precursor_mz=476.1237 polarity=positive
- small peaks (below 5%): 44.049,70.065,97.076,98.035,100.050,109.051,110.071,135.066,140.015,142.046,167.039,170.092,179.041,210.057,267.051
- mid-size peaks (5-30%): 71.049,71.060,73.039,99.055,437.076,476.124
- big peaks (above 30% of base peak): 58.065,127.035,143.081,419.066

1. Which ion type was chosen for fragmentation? [M+H]+
2. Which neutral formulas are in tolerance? C18H23F2N5O4S2 (+1.0 ppm), C15H28Cl2FN7OS2 (+1.3 ppm), C12H25F3N3O11P (-3.1 ppm), C20H30Cl2F3NS2 (+3.2 ppm); 182 CHNOPSFCl formulas within 5 ppm
3. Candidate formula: C18H23F2N5O4S2
4. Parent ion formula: C18H24F2N5O4S2+
5. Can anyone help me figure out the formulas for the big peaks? 419.066 C15H17F2N4O4S2+; 167.039 C6H7N4S+; 127.035 C7H5F2+; 71.049 C4H7O+; 58.065 C3H8N+
6. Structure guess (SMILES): CC(Nc1cc(NS(=O)(=O)N2CCC2)nc(SCc2cccc(F)c2F)n1)C(O)CO
7. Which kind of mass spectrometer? Orbitrap ID-X
8. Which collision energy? NCE 20/30/60 merged
